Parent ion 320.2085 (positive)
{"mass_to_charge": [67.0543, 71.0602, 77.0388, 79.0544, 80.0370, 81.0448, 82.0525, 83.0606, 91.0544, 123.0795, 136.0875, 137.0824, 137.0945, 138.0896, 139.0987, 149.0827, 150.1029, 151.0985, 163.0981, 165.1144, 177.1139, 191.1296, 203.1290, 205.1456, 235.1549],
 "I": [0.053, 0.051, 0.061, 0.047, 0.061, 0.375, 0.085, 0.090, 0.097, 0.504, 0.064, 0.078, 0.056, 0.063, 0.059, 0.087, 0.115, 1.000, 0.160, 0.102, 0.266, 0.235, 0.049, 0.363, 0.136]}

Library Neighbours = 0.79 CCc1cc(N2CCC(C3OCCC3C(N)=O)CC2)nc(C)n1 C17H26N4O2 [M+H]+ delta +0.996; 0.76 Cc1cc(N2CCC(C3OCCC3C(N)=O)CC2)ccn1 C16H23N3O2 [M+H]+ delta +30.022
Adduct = [M+H]+
Formula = C16H25N5O2
Fragments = 205.1456 C11H17N4+, 191.1296 C10H15N4+, 177.1139 C9H13N4+, 151.0985 C7H11N4+, 123.0795 C8H11O+
Smiles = C1CN(c2cc(NC)nc(C)n2)CCC1C1OCCC1C(N)=O
Instrument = Bruker timsTOF Pro 2
Collision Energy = 60 eV
Ccs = 181.2
